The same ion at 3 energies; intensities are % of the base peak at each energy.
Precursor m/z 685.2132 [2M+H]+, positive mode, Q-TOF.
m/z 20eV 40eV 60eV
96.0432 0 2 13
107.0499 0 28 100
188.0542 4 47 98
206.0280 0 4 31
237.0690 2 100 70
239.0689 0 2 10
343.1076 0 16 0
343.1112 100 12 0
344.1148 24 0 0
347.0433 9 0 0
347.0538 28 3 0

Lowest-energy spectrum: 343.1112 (C18H19N2O3S+) on top. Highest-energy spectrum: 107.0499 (C7H7O+) on top.
FRAGMENTS	343.1112 C18H19N2O3S+, 237.0690 C11H13N2O2S+, 206.0280 C10H8NO2S+, 107.0499 C7H7O+
FORMULA	C18H18N2O3S
SMILES	CC1Sc2ccc(C(=O)N(C)Cc3ccc(O)cc3)cc2NC1=O
